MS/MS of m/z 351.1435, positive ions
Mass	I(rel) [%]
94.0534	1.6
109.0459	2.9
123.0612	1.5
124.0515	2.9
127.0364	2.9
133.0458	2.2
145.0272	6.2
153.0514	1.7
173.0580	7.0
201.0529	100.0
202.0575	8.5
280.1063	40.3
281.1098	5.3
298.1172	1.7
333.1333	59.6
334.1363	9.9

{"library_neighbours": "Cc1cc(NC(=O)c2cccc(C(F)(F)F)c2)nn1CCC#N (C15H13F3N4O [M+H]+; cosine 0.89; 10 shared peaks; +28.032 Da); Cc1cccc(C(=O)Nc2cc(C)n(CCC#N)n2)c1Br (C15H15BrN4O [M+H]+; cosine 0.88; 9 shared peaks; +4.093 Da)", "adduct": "[M+H]+", "candidate_formulas": "C10H24ClFN4O6 (-1.8 ppm), C17H17F3N4O (+2.2 ppm), C8H24Cl2N8O3 (+3.9 ppm), C17H20F2N4S (-4.1 ppm), C12H24ClN6O2P (-7.0 ppm); 74 CHNOPSFCl formulas within 10 ppm", "formula": "C17H17F3N4O", "fragments": "333.1333 C17H16F3N4+, 280.1063 C14H13F3N3+, 201.0529 C10H8F3O+", "smiles": "Cc1cc(NC(=O)c2ccc(C(C)C(F)(F)F)cc2)nn1CCC#N", "instrument": "Bruker timsTOF Pro 2", "collision_energy": "40 eV", "ccs": "188.1"}
